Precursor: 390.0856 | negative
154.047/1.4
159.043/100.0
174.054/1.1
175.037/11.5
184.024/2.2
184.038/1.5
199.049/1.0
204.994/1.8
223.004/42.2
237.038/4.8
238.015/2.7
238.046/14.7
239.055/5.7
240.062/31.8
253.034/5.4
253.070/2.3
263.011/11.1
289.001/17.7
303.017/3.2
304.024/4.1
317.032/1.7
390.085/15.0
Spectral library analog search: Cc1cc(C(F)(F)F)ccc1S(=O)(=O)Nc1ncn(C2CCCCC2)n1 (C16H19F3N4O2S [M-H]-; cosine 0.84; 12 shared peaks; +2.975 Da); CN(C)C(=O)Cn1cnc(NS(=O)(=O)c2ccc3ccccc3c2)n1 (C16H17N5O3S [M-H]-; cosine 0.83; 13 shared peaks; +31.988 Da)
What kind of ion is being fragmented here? [M-H]-
Uncharged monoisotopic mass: 391.0926
Possible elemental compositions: C14H16F3N5O3S (+0.7 ppm), C12H23Cl2N3O7 (+4.0 ppm), C14H13F4N5O4 (+6.4 ppm), C22H15F2N3S (-6.6 ppm), C23H13N5S (+9.5 ppm); 161 CHNOPSFCl formulas within 10 ppm
Which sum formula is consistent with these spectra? C14H16F3N5O3S
What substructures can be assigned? amide; sulfonamide; benzene ring; trifluoromethyl
Which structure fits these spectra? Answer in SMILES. Cc1cc(C(F)(F)F)ccc1S(=O)(=O)Nc1ncn(CC(=O)N(C)C)n1
Instrument: Bruker timsTOF Pro 2
Which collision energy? 40 eV
CCS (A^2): 181.4
